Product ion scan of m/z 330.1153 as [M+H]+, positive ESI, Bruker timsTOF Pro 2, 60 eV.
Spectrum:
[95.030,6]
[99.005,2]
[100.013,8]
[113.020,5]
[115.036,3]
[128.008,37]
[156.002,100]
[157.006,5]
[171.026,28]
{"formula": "C15H17F2NO5", "smiles": "COCC1(C(=O)O)CCN(C(=O)c2c(F)ccc(F)c2OC)C1", "name": "1-(3,6-difluoro-2-methoxybenzoyl)-3-(methoxymethyl)pyrrolidine-3-carboxylic acid"}
